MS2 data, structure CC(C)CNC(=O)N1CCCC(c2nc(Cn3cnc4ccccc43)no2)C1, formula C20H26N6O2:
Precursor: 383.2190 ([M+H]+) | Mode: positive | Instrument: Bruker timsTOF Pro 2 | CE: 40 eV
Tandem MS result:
<mz>84.0809 112.0760 119.0609 131.0609 173.0825 199.0623 241.1093 284.1510</mz>
<I>0.03 0.02 0.07 0.38 0.05 0.08 0.03 1.00</I>
